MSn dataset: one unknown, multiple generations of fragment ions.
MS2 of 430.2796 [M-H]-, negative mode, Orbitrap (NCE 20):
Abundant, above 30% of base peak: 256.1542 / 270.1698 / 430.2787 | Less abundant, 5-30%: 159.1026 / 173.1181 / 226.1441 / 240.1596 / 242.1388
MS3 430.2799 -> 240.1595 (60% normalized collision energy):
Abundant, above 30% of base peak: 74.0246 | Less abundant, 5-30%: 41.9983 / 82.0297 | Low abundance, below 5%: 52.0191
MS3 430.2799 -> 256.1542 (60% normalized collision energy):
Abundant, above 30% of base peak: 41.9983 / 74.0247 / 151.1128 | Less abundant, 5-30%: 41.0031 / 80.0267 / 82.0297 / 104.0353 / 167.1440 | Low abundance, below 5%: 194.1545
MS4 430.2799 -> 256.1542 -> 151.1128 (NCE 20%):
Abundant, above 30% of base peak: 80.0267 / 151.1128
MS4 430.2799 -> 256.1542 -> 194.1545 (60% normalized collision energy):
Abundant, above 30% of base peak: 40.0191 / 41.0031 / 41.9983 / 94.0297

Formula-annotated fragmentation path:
C22H40NO7- -(C9H18O4)-> C13H22NO3-
C22H40NO7- -(C9H18O3)-> C13H22NO4- -(C3H7NO3)-> C10H15O-
C22H40NO7- -(C9H18O3)-> C13H22NO4- -(CH2O3)-> C12H20NO-
Neutral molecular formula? C22H41NO7. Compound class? Organic acids and derivatives > Carboxylic acids and derivatives > Amino acids, peptides, and analogues. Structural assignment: CCC(C)CCC(O)CC(=O)OC(CCCCC(C)C)CC(=O)NC(CO)C(=O)O.
